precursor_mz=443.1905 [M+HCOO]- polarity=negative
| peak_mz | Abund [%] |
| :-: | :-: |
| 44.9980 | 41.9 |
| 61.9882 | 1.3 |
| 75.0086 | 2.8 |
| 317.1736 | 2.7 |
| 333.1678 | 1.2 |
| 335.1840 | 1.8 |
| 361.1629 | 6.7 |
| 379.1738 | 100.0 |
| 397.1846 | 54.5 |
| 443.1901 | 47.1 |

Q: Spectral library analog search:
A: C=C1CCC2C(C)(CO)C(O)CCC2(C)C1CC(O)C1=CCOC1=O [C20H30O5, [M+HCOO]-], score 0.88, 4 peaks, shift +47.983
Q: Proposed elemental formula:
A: C20H30O8
Q: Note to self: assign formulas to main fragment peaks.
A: 397.1846 C20H29O8-; 379.1738 C20H27O7-; 361.1629 C20H25O6-; 44.9980 CHO2-
Q: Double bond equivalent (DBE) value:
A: 6
Q: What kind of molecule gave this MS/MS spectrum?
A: Terpene lactones
Q: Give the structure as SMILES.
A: CC1=C2CC3OC(=O)C(O)C4(O)C(C)C(O)C(O)C(C2(C)C(O)C(O)C1)C34C
Q: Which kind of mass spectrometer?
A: Orbitrap ID-X
Q: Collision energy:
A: NCE 20%
